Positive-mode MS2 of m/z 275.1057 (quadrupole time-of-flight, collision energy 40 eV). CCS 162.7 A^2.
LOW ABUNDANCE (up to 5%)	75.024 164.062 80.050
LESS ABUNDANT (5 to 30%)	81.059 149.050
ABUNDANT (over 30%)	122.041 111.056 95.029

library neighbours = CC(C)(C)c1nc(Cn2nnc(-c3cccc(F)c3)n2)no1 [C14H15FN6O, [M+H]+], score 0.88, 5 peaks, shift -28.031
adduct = [M+H]+
formula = C12H11FN6O
precursor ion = C12H12FN6O+
smiles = CCc1nc(Cn2nnc(-c3cccc(F)c3)n2)no1
name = 2-[(5-ethyl-1,2,4-oxadiazol-3-yl)methyl]-5-(3-fluorophenyl)-2H-1,2,3,4-tetrazole
